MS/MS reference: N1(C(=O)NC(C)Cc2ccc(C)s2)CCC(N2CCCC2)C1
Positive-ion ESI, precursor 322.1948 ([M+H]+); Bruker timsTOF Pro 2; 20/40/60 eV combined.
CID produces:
| m/z | rel. int. |
|---|---|
| 70.065 | 14 |
| 111.027 | 14 |
| 113.108 | 32 |
| 139.058 | 15 |
| 139.087 | 55 |
| 141.139 | 26 |
| 167.118 | 45 |
| 322.195 | 100 |
Ion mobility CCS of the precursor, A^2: 175.0
